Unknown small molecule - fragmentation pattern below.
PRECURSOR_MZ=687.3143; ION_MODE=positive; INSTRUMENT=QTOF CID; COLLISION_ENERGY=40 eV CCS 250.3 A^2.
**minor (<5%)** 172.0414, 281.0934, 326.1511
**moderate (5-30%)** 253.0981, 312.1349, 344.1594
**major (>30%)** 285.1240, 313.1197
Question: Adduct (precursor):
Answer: [2M+H]+
Question: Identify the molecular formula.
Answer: C18H21N3O4
Question: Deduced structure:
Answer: C(OC)C1(C(=O)NC)CCCN1C(=O)c1cc2ccccc2c(=O)[nH]1
